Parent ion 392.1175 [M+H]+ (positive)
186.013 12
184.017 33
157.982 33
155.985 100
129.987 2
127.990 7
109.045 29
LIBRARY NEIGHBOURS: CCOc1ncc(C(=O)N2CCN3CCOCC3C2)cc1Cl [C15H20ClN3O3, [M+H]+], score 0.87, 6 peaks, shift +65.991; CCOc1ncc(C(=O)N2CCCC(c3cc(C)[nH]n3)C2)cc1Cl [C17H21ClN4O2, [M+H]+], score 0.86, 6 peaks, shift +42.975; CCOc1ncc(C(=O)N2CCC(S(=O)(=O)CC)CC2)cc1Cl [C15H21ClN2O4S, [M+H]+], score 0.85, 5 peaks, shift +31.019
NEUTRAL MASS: 391.1099
CANDIDATE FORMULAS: C19H19ClFN3O3 (+0.8 ppm), C17H15F2N5O4 (+2.6 ppm), C14H21F4NO5S (+6.6 ppm), C24H19ClFNO (-9.5 ppm); 140 CHNOPSFCl formulas within 10 ppm
FORMULA: C19H19ClFN3O3
SMILES: CCOc1ncc(C(=O)NC2CCN(Cc3ccc(F)cc3)C2=O)cc1Cl
INSTRUMENT: Bruker timsTOF Pro 2
COLLISION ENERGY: 40 eV
CCS: 198.9
